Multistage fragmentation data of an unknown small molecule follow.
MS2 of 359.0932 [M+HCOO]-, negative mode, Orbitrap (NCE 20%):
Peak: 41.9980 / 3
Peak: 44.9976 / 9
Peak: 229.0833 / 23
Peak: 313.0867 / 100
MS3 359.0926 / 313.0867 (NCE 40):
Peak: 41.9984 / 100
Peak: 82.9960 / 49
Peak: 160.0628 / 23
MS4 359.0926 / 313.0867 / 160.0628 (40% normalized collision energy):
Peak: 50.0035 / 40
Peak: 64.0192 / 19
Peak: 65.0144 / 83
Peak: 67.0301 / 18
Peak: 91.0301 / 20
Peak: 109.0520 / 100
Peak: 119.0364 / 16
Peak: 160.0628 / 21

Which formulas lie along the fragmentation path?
C15H15N6O3S-, minus CH2O2 gives C14H13N6OS-, minus C7H7NOS gives C7H6N5-
- Predicted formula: C14H14N6OS
- What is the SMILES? O=C(NCCNc1ccc(-n2cccn2)nn1)c1cccs1
